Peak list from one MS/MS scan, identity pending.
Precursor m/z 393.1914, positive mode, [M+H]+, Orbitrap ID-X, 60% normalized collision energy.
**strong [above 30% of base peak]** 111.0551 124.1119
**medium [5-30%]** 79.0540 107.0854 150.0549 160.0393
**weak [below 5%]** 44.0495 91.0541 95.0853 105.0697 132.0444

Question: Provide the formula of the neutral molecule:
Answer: C22H24N4O3
Question: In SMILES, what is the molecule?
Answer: O=C(Cc1noc2ccccc12)N1CC2CCCC2(COc2ncc(C)cn2)C1
